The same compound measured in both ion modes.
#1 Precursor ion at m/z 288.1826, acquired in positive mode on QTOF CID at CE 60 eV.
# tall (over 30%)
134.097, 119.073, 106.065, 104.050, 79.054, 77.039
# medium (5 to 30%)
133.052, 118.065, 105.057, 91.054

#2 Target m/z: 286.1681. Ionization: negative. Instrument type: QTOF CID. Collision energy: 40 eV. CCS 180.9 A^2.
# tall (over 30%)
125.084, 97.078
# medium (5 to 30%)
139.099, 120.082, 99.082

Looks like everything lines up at 287.1753 from 288.1826 as [M+H]+, 287.1754 from 286.1681 as [M-H]- neutral.
FORMULA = C15H21N5O
FRAGMENTS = from the [M-H]- precursor, 139.099 C6H11N4-, 125.084 C5H9N4-, 120.082 C8H10N-
SMILES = CCc1ccc(NC(=O)Cn2nnnc2C(C)(C)C)cc1
NAME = 2-(5-tert-butyl-1H-1,2,3,4-tetrazol-1-yl)-N-(4-ethylphenyl)acetamide
